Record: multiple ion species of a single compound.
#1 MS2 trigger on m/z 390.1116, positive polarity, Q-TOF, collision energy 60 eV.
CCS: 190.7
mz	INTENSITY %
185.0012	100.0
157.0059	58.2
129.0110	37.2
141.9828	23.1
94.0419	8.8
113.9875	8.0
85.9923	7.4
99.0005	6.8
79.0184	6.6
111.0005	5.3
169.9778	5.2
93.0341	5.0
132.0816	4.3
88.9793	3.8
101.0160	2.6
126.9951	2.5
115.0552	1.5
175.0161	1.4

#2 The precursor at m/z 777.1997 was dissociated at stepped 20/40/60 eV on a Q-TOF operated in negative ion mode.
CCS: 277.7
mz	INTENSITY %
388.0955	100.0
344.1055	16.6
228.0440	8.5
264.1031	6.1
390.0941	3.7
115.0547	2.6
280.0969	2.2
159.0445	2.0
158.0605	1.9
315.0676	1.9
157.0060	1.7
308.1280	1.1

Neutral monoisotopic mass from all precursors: 389.1043 from 390.1116 as [M+H]+, 389.1035 from 777.1997 as [2M-H]-.
1. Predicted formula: C20H20ClNO5
2. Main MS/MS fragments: from the [2M-H]- precursor, 388.0955 C20H19ClNO5-; 344.1055 C19H19ClNO3-; 264.1031 C17H14NO2-; 228.0440 C10H11ClNO3-
3. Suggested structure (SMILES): c1cccc2c1CC(NC(=O)c1cc(Cl)c(OCC)c(OC)c1)(C(=O)O)C2
